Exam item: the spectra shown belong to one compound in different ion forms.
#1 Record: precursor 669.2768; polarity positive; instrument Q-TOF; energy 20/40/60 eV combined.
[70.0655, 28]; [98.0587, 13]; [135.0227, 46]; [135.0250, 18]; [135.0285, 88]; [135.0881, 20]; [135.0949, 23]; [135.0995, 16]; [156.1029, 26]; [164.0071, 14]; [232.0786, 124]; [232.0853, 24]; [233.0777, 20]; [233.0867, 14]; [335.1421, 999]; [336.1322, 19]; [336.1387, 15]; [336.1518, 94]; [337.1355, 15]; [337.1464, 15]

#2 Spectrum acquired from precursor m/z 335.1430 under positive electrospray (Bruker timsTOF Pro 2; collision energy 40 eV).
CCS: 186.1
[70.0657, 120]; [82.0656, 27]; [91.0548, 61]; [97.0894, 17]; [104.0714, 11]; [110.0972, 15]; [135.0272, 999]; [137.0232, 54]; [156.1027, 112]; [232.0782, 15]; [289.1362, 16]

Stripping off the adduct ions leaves 334.1348 from 669.2768 as [2M+H]+, 334.1357 from 335.1430 as [M+H]+.
Formula	C17H22N2O3S
Fragments	from the [2M+H]+ precursor, 335.1421 C17H23N2O3S+
Smiles	CCN(CC(=O)O)C1CC(NC(=O)C2CSc3ccccc32)C1
